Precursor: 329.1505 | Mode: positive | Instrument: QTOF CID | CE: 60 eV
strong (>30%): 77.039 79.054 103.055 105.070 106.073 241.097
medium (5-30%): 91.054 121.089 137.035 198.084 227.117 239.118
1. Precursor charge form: [M+H]+
2. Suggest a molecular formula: C18H20N2O4
3. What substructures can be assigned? amide, benzene ring, pyridine
4. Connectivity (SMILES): Cc1ccc(Oc2ccc(NC(=O)C3COCCO3)cn2)cc1C
5. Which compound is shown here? N-[6-(3,4-dimethylphenoxy)pyridin-3-yl]-1,4-dioxane-2-carboxamide
